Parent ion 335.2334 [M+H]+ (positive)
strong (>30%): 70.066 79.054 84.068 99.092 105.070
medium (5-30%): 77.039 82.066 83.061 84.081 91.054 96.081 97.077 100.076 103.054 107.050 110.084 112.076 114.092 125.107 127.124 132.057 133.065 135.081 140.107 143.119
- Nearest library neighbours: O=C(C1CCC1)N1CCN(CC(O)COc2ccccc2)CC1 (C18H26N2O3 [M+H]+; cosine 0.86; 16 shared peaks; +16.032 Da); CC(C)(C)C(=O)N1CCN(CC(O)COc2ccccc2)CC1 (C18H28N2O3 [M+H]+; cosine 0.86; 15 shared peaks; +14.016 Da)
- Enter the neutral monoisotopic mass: 334.2256
- Which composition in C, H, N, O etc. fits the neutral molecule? C19H30N2O3
- SMILES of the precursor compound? CCc1ccc(OCC(O)CN2CCN(C(=O)C(C)C)CC2)cc1
- Instrument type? Bruker timsTOF Pro 2
- Energy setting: 60 eV
- CCS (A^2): 191.5
